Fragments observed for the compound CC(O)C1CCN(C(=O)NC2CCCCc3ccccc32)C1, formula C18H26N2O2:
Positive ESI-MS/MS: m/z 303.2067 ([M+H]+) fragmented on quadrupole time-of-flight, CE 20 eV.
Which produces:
abundant, > 30 %: 303.2071 [C18H27N2O2+]	159.1135 [C7H15N2O2+]	145.1020 [C11H13+]	116.1077 [C6H14NO+]
less abundant, 5–30 %: 98.0970 [C6H12N+]	142.0870 [C7H12NO2+]	141.1030 [C7H13N2O+]
